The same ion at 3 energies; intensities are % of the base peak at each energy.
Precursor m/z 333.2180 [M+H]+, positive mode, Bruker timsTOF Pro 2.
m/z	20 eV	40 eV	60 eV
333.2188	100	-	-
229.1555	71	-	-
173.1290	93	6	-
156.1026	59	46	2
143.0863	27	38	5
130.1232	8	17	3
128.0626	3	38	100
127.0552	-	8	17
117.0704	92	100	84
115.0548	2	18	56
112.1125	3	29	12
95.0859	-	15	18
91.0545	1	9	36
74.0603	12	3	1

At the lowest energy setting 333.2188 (C19H29N2O3+) is the base peak; at the highest, 128.0626 (C10H8+) is.
1. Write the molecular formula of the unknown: C19H28N2O3
2. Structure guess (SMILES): CC1CC(CO)CN(C(=O)NC2CCOC(c3ccccc3)C2)C1
